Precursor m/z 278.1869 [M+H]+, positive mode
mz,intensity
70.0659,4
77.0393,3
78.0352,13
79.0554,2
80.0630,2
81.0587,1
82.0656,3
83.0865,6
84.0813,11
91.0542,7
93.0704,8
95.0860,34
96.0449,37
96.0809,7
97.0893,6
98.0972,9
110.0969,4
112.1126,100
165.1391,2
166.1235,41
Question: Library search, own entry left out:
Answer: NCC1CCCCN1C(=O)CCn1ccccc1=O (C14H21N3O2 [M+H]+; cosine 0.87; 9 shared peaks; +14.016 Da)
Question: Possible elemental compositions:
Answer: C8H23N9S (-0.3 ppm), C12H24FN3O3 (-2.0 ppm), C15H23N3O2 (+2.2 ppm); 7 CHNOPSFCl formulas within 10 ppm
Question: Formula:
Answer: C15H23N3O2
Question: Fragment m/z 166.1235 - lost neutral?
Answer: C5H8N2O
Question: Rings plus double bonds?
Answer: 6
Question: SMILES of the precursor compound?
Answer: CC1CCCN(C(=O)CCn2ccccc2=O)C1CN
Question: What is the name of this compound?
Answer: 1-{3-[2-(aminomethyl)-3-methylpiperidin-1-yl]-3-oxopropyl}-1,2-dihydropyridin-2-one
Question: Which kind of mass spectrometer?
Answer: Bruker timsTOF Pro 2
Question: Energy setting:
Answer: 60 eV
Question: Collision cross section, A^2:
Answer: 159.9
